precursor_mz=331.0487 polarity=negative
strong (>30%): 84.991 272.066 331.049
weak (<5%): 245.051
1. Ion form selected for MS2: [M-H]-
2. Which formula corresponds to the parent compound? C12H11F3N4O2S
3. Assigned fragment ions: 84.991 CF3O-
4. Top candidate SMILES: C(=O)(Nc1nncs1)N(C)Cc1ccccc1OC(F)(F)F
5. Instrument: Bruker timsTOF Pro 2
6. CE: 20 eV
7. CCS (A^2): 171.3
